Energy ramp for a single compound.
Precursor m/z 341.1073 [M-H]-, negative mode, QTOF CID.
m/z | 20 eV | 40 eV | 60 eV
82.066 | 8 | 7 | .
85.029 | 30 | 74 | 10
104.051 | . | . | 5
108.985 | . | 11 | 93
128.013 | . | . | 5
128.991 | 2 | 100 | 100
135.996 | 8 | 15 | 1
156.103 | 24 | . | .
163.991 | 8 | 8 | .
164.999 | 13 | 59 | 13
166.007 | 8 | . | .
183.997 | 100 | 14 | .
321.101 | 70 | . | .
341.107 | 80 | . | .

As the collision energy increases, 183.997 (C8H4ClFNO-) gives way to 128.991 (C6H3ClF-) as the dominant ion.
Q: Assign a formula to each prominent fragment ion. 321.101 C16H18ClN2O3-, 183.997 C8H4ClFNO-, 156.103 C8H14NO2-, 135.996 C7H3ClN-, 128.991 C6H3ClF-, 108.985 C6H2Cl-, 85.029 C4H5O2-
State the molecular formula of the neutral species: C16H20ClFN2O3
Assigned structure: CC1CN(C(=O)NCc2ccc(Cl)cc2F)CC2(CCOC2)O1
Best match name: N-[(4-chloro-2-fluorophenyl)methyl]-7-methyl-2,6-dioxa-9-azaspiro[4.5]decane-9-carboxamide
